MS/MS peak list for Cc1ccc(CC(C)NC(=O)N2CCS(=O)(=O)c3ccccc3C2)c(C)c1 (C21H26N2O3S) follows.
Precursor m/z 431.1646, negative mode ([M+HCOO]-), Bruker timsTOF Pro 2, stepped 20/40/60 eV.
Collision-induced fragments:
over 30%: m/z 132.0821 [C9H10N-], 196.0439 [C9H10NO2S-], 385.1583 [C21H25N2O3S-]
5 to 30%: m/z 321.1969 [C21H25N2O-]
up to 5%: m/z 130.0664 [C9H8N-]
